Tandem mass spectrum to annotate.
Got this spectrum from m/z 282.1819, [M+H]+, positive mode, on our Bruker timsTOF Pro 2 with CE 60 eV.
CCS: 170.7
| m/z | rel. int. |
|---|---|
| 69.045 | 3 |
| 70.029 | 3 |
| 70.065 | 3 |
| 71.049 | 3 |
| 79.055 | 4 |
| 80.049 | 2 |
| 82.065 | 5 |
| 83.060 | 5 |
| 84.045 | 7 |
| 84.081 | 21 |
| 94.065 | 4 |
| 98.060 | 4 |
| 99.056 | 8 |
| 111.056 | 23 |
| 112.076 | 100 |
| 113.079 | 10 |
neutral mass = 281.1739
precursor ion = C14H24N3O3+
formula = C14H23N3O3
smiles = Cc1nnc(C2CN(CCC3(O)CCC3)CC(C)O2)o1
